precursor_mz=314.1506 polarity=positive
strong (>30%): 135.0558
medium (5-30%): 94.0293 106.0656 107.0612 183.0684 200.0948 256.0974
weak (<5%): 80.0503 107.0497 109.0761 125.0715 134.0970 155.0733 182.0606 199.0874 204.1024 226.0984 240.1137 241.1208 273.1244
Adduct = [M+H]+
Formula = C17H19N3O3
Rdbe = 10
Smiles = C(C)(Cc1ccc(NC(=O)c2cnc(C)nc2C)cc1)C(=O)O
Instrument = Bruker timsTOF Pro 2
Collision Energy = 40 eV
Ccs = 166.8
